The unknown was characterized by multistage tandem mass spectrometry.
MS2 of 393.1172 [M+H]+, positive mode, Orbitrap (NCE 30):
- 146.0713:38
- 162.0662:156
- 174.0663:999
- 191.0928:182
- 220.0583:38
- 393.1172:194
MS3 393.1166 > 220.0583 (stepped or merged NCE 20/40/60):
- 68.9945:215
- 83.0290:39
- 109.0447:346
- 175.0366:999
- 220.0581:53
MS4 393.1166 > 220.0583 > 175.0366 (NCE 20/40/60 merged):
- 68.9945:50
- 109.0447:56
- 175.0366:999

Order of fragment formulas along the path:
C18H16F3N4O3+ -(C9H7N3O)-> C9H9F3NO2+ -(CH3NO)-> C8H6F3O+
Which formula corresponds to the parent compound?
C18H15F3N4O3
Identify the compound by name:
7-{2-[4-(trifluoromethoxy)phenyl]acetyl}-5,6,7,8-tetrahydropyrazolo[1,5-a]pyrido[4,3-d]pyrimidin-9(1H)-one
Enter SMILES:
O=C(Cc1ccc(OC(F)(F)F)cc1)N1CCc2nc3cc[nH]n3c(=O)c2C1
